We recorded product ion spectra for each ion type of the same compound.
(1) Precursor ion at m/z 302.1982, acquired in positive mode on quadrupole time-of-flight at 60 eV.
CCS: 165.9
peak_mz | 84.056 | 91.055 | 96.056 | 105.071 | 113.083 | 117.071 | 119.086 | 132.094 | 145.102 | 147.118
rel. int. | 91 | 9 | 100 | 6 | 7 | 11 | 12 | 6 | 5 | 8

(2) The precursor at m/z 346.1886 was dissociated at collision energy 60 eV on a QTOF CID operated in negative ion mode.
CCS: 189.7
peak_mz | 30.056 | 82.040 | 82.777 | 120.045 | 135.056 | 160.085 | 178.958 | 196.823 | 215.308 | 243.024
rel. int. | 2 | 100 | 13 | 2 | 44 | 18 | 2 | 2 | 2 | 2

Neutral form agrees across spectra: 301.1909 from 302.1982 as [M+H]+; 301.1904 from 346.1886 as [M+HCOO]-.
{"formula": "C16H23N5O", "fragments": "from the [M+HCOO]- precursor, 82.040 C3H4N3-", "smiles": "Cc1cc(C)c(CCNC(=O)NCc2ncnn2C)c(C)c1", "name": "3-[(1-methyl-1H-1,2,4-triazol-5-yl)methyl]-1-[2-(2,4,6-trimethylphenyl)ethyl]urea"}
